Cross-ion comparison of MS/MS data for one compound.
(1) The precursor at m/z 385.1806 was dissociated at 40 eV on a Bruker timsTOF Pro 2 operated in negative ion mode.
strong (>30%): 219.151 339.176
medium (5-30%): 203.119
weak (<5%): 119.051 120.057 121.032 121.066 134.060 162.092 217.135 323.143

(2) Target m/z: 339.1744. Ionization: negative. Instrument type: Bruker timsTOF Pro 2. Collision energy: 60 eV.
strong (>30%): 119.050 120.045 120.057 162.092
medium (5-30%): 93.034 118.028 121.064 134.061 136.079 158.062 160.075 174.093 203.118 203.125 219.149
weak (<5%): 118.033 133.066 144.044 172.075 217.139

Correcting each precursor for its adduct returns 340.1824 from 385.1806 as [M+HCOO]-; 340.1817 from 339.1744 as [M-H]-.
1. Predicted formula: C17H28N2O3S
2. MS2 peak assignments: from the [M-H]- precursor, 203.118 C12H15N2O-; 162.092 C10H12NO-; 120.057 C8H8O-; 120.045 C7H6NO-; 119.050 C8H7O-
3. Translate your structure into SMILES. CC(C)CS(=O)(=O)N1CCC(NC(C)c2cccc(O)c2)CC1
